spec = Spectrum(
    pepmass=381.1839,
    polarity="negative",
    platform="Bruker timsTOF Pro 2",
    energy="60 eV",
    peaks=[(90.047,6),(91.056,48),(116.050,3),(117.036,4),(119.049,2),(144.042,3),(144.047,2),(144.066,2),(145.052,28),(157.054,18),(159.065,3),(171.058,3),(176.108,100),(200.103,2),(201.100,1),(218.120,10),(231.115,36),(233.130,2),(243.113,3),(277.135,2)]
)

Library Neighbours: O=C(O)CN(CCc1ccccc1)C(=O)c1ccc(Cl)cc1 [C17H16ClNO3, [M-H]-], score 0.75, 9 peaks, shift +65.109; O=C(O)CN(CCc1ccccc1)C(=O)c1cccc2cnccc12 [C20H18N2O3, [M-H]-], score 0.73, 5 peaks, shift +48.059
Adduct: [M-H]-
Candidate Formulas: C13H31N6O3PS (-1.1 ppm), C22H26N2O4 (+5.0 ppm), C19H27F5O2 (-5.1 ppm), C14H25F3N6O3 (-7.4 ppm), C24H27FO3 (-8.5 ppm); 70 CHNOPSFCl formulas within 10 ppm
Formula: C22H26N2O4
Fragments: 231.115 C13H15N2O2-; 176.108 C11H14NO-; 91.056 C7H7-
Groups: carboxylic acid; amide; tertiary amine; benzene ring; morpholine
Smiles: O=C(O)CN(CCc1ccccc1)C(=O)c1ccc(CN2CCOCC2)cc1
